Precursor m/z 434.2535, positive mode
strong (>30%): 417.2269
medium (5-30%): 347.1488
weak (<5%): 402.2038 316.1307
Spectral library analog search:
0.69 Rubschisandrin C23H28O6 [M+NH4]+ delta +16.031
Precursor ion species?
[M+NH4]+
Candidate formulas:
C24H32O6 (-0.5 ppm), C23H27F3N4 (+2.1 ppm), C19H35F3O4S (-2.7 ppm), C16H30FN8O2P (-4.0 ppm); 48 CHNOPSFCl formulas within 5 ppm
Which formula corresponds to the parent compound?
C24H32O6
Identify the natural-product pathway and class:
Shikimates and Phenylpropanoids / Lignans / Dibenzocyclooctadienes lignans
Which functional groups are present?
methoxy, benzene ring
2D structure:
COc1cc2c(c(OC)c1OC)-c1c(cc(OC)c(OC)c1OC)CC(C)C(C)C2
Title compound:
schisandrin A
Which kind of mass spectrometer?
Orbitrap ID-X
Collision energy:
NCE 20
